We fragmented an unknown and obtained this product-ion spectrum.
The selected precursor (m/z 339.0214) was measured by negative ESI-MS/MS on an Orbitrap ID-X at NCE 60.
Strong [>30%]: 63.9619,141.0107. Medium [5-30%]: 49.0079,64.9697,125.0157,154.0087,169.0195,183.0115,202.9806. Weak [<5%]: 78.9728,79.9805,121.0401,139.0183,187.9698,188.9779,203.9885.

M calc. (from [M-H]-): 339.0214 + 1.0073 = 340.0287 Da
For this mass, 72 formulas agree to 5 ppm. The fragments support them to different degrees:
C14H13ClN2O4S +0.6 ppm, 100%
C9H10F2N4O6S -0.7 ppm, 100%
C13H13N2O5PS +1.2 ppm, 100%
Although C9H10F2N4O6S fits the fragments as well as C14H13ClN2O4S does, the formula is C14H13ClN2O4S (+0.6 ppm, RDBE 9).
My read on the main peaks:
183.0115 C8H7O3S-, loss of C6H5ClN2O
79.9805 H2NO2S-, loss of C14H10ClNO2
64.9697 HO2S-, loss of C14H11ClN2O2
63.9619 O2S-, loss of C14H12ClN2O2
Suggested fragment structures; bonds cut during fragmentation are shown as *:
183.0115 *C(=O)c1ccc(S(*)(=O)=O)cc1C
79.9805 *NS(*)(=O)=O
So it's O=S(=O)(NCc1cc(Cl)ccn1)c1ccc(C(=O)O)c(C)c1, which fits C14H13ClN2O4S.
